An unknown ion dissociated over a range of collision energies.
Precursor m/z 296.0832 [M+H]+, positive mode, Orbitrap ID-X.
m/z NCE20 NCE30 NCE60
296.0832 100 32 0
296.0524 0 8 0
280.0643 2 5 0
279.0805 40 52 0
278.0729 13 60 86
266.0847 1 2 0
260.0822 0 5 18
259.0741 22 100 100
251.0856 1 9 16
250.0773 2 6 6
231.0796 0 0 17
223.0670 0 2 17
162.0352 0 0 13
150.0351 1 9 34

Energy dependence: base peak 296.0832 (C16H11FN3O2+) at low CE -> 259.0741 (C16H9N3O+) at high CE.
Question: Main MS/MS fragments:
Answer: 279.0805 C16H10FN3O+, 278.0729 C16H9FN3O+, 260.0822 C16H10N3O+, 259.0741 C16H9N3O+, 251.0856 C15H10FN3+, 231.0796 C15H9N3+, 150.0351 C8H5FNO+
Question: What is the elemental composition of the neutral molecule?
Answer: C16H10FN3O2
Question: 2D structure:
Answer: O=Nc1c(-c2c(O)[nH]c3ccc(F)cc23)[nH]c2ccccc12
Question: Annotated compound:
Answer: 5'-fluoroindirubinoxime
